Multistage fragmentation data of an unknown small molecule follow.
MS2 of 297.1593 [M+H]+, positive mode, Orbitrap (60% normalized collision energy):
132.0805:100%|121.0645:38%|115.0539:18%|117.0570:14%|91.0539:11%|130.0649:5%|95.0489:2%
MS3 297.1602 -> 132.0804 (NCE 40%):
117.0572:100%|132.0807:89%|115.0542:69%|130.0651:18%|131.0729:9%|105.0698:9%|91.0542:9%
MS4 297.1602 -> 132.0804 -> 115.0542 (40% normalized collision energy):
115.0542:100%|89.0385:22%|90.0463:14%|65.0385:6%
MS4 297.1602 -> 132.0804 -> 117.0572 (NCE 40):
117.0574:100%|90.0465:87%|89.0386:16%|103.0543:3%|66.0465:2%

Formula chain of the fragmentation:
C18H21N2O2+ -(C9H11NO2)-> C9H10N+ -(H3N)-> C9H7+
C18H21N2O2+ -(C9H11NO2)-> C9H10N+ -(CH3)-> C8H7N+
formula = C18H20N2O2
smiles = COc1cccc(CC(=O)NC2Cc3ccccc3C2N)c1
